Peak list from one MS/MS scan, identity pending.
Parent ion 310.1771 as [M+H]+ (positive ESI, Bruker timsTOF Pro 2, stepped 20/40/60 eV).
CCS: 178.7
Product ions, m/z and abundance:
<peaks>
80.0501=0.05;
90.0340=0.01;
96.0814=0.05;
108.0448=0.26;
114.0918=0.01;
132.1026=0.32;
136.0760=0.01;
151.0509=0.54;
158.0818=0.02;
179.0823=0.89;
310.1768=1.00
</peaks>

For [M+H]+ the neutral molecule weighs 310.1771 - 1.0073 = 309.1698.
Of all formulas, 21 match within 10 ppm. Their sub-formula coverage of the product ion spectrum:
C15H23N3O4 +3.1 ppm, 100%
C9H24N7O3P +6.5 ppm, 21%
C20H23NO2 -9.9 ppm, 33%
m/z 179.0823 -> C9H11N2O2+ (from C15H23N3O4); no match within C20H23NO2.
Final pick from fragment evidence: C15H23N3O4, at +3.1 ppm, RDBE 6.
Peak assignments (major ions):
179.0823 C9H11N2O2+, loss of C6H13NO2
151.0509 C7H7N2O2+, loss of C8H17NO2
132.1026 C6H14NO2+, loss of C9H10N2O2
108.0448 C6H6NO+, loss of C9H18N2O3
96.0814 C6H10N+, loss of C9H14N2O4
80.0501 C5H6N+, loss of C10H18N2O4
It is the C15H23N3O4 compound drawn as C(C)Oc1ccc(NC(=O)N2CC(CO)C(CO)C2)nc1C.
